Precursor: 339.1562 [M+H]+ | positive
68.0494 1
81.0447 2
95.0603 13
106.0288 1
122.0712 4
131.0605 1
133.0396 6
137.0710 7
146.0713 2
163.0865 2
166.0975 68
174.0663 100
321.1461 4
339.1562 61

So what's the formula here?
C17H18N6O2
Fragmentation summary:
174.0663 C9H8N3O+, 166.0975 C8H12N3O+, 133.0396 C7H5N2O+
Neutral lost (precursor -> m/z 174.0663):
C8H11N3O
Best-matching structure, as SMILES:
C1COCCN1c1cc(C(=O)Nc2ccc3nc(C)[nH]c3c2)ncn1
Instrument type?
Orbitrap ID-X
Energy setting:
stepped or merged NCE 20/45/60
